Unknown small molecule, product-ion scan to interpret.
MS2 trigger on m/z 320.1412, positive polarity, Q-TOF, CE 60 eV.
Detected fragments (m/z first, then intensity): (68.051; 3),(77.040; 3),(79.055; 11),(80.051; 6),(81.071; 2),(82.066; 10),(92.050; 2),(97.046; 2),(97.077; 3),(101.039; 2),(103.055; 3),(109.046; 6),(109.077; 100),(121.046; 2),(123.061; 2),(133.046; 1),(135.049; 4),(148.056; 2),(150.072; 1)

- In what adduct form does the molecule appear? [M+H]+
- Neutral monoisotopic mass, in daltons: 319.1332
- PRECURSOR_FORMULA: C16H19FN3O3+
- Identify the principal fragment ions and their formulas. 135.049 C8H6FN+, 109.046 C7H6F+, 97.077 C5H9N2+
- The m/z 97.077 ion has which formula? C5H9N2+
- Which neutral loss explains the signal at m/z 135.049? C8H13N2O3
- Class-specific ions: 109.046 = fluorobenzyl
- Determine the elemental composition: C16H18FN3O3
- Number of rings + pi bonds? 9
- What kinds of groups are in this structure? carboxylic acid, amide, benzene ring, pyrazole, aryl fluoride
- SMILES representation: Cc1cc(C)n(CC(=O)NC(Cc2ccc(F)cc2)C(=O)O)n1
